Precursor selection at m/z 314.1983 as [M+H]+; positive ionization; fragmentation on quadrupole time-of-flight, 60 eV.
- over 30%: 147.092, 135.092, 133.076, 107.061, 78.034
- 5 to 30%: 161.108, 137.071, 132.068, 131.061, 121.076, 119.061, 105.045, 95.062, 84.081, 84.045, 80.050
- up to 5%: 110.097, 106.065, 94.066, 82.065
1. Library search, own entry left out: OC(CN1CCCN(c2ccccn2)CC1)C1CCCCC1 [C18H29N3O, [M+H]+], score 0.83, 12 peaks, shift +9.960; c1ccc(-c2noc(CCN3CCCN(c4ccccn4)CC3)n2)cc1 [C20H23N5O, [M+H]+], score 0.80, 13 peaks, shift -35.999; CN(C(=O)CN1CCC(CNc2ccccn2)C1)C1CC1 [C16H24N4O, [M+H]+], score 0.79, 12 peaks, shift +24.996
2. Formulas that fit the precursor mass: C14H24FN5O2 (-1.2 ppm), C17H23N5O (+2.4 ppm), C17H31NS2 (+3.9 ppm), C14H29F2NO2S (+7.4 ppm); 16 CHNOPSFCl formulas within 10 ppm
3. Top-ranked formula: C17H23N5O
4. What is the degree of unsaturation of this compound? 9
5. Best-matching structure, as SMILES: Cc1cc(O)nc(C(C)N2CCCN(c3ccccn3)CC2)n1
